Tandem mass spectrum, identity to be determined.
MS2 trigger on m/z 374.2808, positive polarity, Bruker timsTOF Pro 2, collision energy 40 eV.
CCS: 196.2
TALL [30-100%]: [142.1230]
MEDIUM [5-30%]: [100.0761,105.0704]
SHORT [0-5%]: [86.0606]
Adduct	[M+H]+
Formula	C22H35N3O2
Smiles	CCCCN1CCOCC1C(=O)NC1CCN(Cc2cccc(C)c2)CC1
